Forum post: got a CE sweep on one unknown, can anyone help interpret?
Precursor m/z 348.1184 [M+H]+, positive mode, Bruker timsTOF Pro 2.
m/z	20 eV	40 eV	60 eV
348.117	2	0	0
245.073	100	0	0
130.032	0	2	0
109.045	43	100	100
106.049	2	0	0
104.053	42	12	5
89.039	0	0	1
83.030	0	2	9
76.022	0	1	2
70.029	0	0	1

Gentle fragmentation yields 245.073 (C13H10FN2O2+) as the main ion, while stronger fragmentation makes 109.045 (C7H6F+) the main ion.
{"fragments": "245.073 C13H10FN2O2+, 109.045 C7H6F+, 104.053 C4H10NS+", "formula": "C17H18FN3O2S", "smiles": "O=C(Nc1cccn(Cc2ccc(F)cc2)c1=O)N1CCSCC1"}
